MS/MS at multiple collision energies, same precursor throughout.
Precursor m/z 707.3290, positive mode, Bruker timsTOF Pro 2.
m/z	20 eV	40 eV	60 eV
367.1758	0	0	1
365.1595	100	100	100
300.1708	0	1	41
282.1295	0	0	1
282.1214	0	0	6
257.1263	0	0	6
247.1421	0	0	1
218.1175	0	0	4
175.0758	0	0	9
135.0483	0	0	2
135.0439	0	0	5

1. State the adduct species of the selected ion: [2M+Na]+
2. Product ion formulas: 365.1595 C18H22N4NaO3+
3. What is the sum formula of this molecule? C18H22N4O3
4. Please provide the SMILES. COc1cccc(C(=O)N2CCCN(c3nc(C4CC4)no3)CC2)c1
